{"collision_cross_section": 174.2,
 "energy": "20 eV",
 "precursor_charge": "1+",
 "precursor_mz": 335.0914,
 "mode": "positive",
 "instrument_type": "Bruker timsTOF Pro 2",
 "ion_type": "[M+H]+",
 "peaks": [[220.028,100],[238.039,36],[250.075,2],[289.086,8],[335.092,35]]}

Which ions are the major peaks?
289.086 C14H14ClN4O+; 220.028 C10H7ClN3O+
Which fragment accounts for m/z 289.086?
C14H14ClN4O+
Determine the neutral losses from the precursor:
CH2O2 (formic acid (or H2O + CO)) to 289.086
MolecularFormula:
C15H15ClN4O3
Double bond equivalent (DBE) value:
10
SMILES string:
c1(Cl)ccccc1-n1nc(C(=O)N(CC(=O)O)C2CC2)nc1C
